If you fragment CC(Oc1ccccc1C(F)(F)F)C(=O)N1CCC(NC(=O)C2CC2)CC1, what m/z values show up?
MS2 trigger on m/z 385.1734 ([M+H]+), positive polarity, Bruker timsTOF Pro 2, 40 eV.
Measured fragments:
No.	mass	Intensity
1	152.1080	100
2	82.0658	59
3	138.0920	51
4	189.0531	48
5	155.1185	40
6	337.1721	35
7	124.0764	35
8	195.1499	34
9	229.1335	27
10	143.0310	23
11	84.0812	22
12	257.1294	15
13	149.0411	10
14	277.1345	10
15	249.1400	9
16	252.1204	9
17	205.0901	8
18	167.0505	7
19	99.0923	7
20	147.0446	6
Ion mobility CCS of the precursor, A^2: 185.2
